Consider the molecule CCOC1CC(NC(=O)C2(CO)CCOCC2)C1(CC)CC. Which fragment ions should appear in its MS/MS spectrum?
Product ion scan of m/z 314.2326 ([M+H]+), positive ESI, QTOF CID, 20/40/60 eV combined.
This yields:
314.233 100
126.128 68
109.101 57
97.065 26
67.055 16
115.076 13
155.144 11
81.070 11
268.191 9
172.170 9
79.054 8
85.065 5
69.070 3
160.098 3
77.039 3
107.086 2
CCS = 174.8
